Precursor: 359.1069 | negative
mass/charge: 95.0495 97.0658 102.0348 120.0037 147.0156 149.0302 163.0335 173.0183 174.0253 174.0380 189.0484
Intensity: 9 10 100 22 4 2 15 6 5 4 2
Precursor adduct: [M-H]-. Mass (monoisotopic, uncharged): 360.1144. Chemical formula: C18H20N2O4S. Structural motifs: carboxylic acid; amide; alcohol; benzene ring; thiazole. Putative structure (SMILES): O=C(O)c1csc(-c2cccc(CNC(=O)C3(O)CCCCC3)c2)n1. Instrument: Bruker timsTOF Pro 2. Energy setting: 60 eV. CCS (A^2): 183.4.
